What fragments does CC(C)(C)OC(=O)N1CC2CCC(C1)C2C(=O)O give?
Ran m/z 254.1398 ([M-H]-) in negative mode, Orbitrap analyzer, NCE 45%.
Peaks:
masses: [254.139,198.076,154.086,73.065,57.034]
heights: [10.4,4.4,100.0,14.7,10.5]
ion: ["C13H20NO4-","C9H12NO4-","C8H12NO2-","C4H9O-","C3H5O-"]
